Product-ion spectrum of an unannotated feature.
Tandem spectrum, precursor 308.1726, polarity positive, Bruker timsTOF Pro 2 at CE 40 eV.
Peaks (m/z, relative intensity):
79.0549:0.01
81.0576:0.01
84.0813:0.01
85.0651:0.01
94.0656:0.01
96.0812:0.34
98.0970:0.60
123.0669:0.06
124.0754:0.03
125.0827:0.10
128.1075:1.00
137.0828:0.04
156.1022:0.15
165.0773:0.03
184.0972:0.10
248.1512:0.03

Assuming [M+H]+, subtracting the adduct gives 308.1726 - 1.0073 = 307.1653 Da for the neutral.
Tolerance 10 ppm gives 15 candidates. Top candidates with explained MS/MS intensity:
C11H22FN5O4 -0.8 ppm, 96%
C12H26N3O4P -2.5 ppm, 100%
C14H21N5O3 +2.9 ppm, 100%
C9H19F2N9O -8.9 ppm, 99%
Rather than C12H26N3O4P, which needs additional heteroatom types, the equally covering C14H21N5O3 is selected (+2.9 ppm, RDBE 7).
Interpreting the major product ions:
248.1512 C12H18N5O+, loss of C2H4O2
184.0972 C9H14NO3+, loss of C5H8N4
156.1022 C8H14NO2+, loss of C6H8N4O
137.0828 C6H9N4+, loss of C8H13NO3
128.1075 C7H14NO+, loss of C7H8N4O2
125.0827 C5H9N4+, loss of C9H13NO3
123.0669 C5H7N4+, loss of C9H15NO3
98.0970 C6H12N+, loss of C8H10N4O3
96.0812 C6H10N+, loss of C8H12N4O3
The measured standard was 3-methoxy-1-(2-oxo-2-{5H,6H,7H,8H-[1,2,4]triazolo[4,3-a]pyrazin-7-yl}ethyl)azepan-2-one (C14H21N5O3), SMILES COC1CCCCN(CC(=O)N2CCn3cnnc3C2)C1=O.
